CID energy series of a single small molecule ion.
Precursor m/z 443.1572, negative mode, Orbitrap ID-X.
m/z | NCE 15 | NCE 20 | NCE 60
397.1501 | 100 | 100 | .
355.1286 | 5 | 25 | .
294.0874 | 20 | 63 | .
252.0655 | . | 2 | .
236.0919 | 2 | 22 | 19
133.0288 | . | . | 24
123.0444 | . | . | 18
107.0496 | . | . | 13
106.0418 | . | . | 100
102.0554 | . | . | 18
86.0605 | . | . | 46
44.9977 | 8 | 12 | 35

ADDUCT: [M+HCOO]-
FRAGMENTS: 397.1501 C20H21N4O5-; 294.0874 C16H12N3O3-; 236.0919 C12H14NO4-; 107.0496 C7H7O-; 102.0554 C4H8NO2-; 86.0605 C4H8NO-; 44.9977 CHO2-
FORMULA: C20H22N4O5
CLASS: Phenylpropanoids and polyketides > Depsides and depsidones
SMILES: CN(C)C(=O)COC(=O)Cc1ccc(OC(=O)c2ccc(N=C(N)N)cc2)cc1
NAME: Camostat Mesilate
